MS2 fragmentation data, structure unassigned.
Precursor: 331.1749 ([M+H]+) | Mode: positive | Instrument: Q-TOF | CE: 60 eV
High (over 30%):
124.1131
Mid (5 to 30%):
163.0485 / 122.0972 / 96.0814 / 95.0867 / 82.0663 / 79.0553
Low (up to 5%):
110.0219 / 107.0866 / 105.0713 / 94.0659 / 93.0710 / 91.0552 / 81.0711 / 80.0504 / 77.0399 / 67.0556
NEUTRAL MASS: 330.1667
PRECURSOR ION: C15H22F3N4O+
FRAGMENTS: 163.0485 C6H6F3N2+; 124.1131 C8H14N+; 96.0814 C6H10N+; 95.0867 C7H11+; 82.0663 C5H8N+; 81.0711 C6H9+
FORMULA: C15H21F3N4O
NAME: rac-(3aR,7aS)-N-{[1-methyl-5-(trifluoromethyl)-1H-pyrazol-3-yl]methyl}-octahydro-1H-indole-3a-carboxamide
SMILES: Cn1nc(CNC(=O)C23CCCCC2NCC3)cc1C(F)(F)F
